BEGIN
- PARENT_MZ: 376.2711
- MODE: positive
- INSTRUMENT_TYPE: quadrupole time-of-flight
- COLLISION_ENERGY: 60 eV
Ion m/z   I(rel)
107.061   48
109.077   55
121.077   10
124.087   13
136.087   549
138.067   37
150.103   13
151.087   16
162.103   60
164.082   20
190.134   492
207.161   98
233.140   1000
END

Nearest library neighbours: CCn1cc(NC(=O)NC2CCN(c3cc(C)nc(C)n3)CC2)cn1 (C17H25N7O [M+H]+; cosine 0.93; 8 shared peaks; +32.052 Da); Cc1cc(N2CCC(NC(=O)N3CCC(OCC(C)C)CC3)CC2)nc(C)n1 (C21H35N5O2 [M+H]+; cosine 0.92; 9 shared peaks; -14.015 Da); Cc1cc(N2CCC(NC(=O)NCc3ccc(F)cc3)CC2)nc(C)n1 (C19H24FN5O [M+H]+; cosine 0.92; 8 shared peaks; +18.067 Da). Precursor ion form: [M+H]+. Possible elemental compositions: C20H33N5O2 (+1.1 ppm), C17H34FN5O3 (-2.0 ppm), C20H41NOS2 (+2.3 ppm), C15H34ClN9 (+3.3 ppm), C18H32F3N5 (+7.6 ppm); 14 CHNOPSFCl formulas within 10 ppm. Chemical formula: C20H33N5O2. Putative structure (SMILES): Cc1cc(N2CCC(NC(=O)NC3CC(C)(C)OC3(C)C)CC2)nc(C)n1.
